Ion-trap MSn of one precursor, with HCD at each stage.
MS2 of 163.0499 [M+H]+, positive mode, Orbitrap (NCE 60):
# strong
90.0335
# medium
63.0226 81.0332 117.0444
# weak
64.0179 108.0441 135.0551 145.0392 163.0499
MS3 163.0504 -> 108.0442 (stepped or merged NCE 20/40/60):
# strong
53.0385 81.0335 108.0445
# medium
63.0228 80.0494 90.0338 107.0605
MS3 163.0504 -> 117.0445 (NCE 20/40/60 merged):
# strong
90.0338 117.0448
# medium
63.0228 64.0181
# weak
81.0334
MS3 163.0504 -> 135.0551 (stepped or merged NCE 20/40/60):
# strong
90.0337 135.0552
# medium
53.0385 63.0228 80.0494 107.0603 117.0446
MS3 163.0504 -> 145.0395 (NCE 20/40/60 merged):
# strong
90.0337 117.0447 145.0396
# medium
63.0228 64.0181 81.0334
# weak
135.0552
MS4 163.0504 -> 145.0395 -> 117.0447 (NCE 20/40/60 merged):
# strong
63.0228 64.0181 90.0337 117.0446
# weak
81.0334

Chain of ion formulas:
C8H7N2O2+ -(C2HNO)-> C6H6NO+
C8H7N2O2+ -(CH2O2)-> C7H5N2+
C8H7N2O2+ -(CO)-> C7H7N2O+
C8H7N2O2+ -(H2O)-> C8H5N2O+ -(CO)-> C7H5N2+
Suggest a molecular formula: C8H6N2O2. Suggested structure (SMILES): O=C(O)c1cccc2cn[nH]c12. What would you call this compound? 1H-Indazole-7-carboxylic acid.
